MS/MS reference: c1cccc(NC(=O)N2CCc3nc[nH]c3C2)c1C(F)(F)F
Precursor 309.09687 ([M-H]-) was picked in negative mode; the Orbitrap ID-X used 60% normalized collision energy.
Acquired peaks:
41.99824[120] CNO-
80.03785[255] C4H4N2-
93.04578[475] C5H5N2-
107.04894[411] C5H5N3-
120.02563[36] C7H3FN-
120.05682[58] C6H6N3-
122.07251[999] C6H8N3-
140.03198[32] C7H4F2N-
160.03824[363] C7H5F3N-
186.01762[25] C8H3F3NO-
